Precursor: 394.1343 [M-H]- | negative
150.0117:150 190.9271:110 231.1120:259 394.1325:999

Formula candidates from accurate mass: C20H21N5O2S (0.0 ppm), C21H27Cl2NO2 (-0.8 ppm), C15H16F3N9O (-3.6 ppm), C11H22ClN9O5 (-4.2 ppm); 61 CHNOPSFCl formulas within 5 ppm. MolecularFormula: C20H21N5O2S. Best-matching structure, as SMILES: O=C(CNC(=O)c1ccccc1)NC1CCN(c2nc3cccnc3s2)CC1. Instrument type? Orbitrap ID-X. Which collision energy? NCE 20%.
